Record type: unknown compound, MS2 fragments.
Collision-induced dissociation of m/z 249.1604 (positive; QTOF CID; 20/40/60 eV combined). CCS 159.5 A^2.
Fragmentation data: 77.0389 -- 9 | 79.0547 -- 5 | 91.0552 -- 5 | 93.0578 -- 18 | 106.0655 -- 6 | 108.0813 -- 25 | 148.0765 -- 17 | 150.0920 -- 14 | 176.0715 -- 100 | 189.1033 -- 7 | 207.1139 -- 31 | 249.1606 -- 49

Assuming [M+H]+, subtracting the adduct gives 249.1604 - 1.0073 = 248.1531 Da for the neutral.
There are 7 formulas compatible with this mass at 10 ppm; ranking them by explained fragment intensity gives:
C14H20N2O2 +2.6 ppm, 98%
C7H17FN8O +8.8 ppm, 36%
C7H20N8S -0.2 ppm, 33%
C9H21ClN6 +6.0 ppm, 10%
m/z 176.0715 is explained by C14H20N2O2 as C10H10NO2+; no subformula of C7H17FN8O matches it.
The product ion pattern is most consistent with C14H20N2O2 (mass error +2.6 ppm, RDBE 6).
Annotated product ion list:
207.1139 C11H15N2O2+, loss of propene (C3H6)
176.0715 C10H10NO2+, loss of C4H11N
150.0920 C9H12NO+, loss of C5H9NO
148.0765 C9H10NO+, loss of C5H11NO
108.0813 C7H10N+, loss of C7H11NO2
Assigned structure CC(=O)Nc1cc(C(=O)N(C)C(C)C)ccc1C; molecular formula C14H20N2O2.
